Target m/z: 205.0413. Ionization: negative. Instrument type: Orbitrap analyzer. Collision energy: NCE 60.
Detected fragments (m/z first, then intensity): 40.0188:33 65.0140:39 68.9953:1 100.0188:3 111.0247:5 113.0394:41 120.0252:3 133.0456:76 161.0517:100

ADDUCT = [M-H]-
NEUTRAL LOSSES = CO2 (carbon dioxide) to 161.0517
FORMULA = C10H7FN2O2
SMILES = c1cc(F)ccc1-c1[nH]ncc1C(=O)O
NAME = 3-(4-fluorophenyl)-1H-pyrazole-4-carboxylic acid
